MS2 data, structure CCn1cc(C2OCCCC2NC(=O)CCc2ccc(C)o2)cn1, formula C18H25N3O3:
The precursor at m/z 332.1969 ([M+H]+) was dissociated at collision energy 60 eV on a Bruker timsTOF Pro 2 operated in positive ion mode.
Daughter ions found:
peak_mz|Height|ion
179.1182|8|C10H15N2O+
151.0874|17|C8H11N2O+
150.0797|5|C8H10N2O+
137.0957|6|
137.0716|5|C7H9N2O+
133.0761|7|C8H9N2+
123.0925|28|C7H11N2+
123.0561|5|C6H7N2O+
121.0764|6|C7H9N2+
109.0769|93|C6H9N2+
107.0608|7|C6H7N2+
106.0654|8|C7H8N+
97.0766|8|C5H9N2+
95.0498|100|C6H7O+
83.0494|17|C5H7O+
81.0450|59|C4H5N2+
80.0496|10|C5H6N+
79.0545|6|C6H7+
69.0447|5|C3H5N2+
68.0495|5|C4H6N+
